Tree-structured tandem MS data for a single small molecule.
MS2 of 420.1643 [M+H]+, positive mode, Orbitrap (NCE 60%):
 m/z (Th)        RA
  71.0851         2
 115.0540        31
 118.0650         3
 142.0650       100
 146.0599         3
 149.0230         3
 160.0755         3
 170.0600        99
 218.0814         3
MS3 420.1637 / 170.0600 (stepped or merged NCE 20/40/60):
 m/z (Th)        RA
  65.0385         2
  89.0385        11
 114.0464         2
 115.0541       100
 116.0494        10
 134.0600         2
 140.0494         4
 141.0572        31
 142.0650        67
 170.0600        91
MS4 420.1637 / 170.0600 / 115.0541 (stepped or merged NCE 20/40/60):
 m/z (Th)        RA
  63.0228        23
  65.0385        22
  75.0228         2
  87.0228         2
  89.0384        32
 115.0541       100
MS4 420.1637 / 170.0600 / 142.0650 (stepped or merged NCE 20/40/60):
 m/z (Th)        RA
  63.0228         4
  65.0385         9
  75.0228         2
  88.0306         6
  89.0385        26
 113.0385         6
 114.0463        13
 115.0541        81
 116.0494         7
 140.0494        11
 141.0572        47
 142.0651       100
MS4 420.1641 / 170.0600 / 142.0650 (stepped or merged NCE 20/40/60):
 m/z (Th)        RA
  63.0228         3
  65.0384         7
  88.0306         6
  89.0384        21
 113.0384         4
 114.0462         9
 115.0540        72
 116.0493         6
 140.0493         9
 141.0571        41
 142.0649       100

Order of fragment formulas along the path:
C20H21F3N5O2+, minus C9H13F3N4O gives C11H8NO+, minus C2HNO gives C9H7+
C20H21F3N5O2+, minus C9H13F3N4O gives C11H8NO+, minus CO gives C10H8N+
C20H21F3N5O2+, minus C9H13F3N4O gives C11H8NO+, minus CO gives C10H8N+
1. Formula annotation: C20H20F3N5O2
2. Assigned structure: FC(F)(F)c1nn(C2CCN(C(=O)c3ccc(-n4cccc4)cc3)CC2)c(=O)n1C
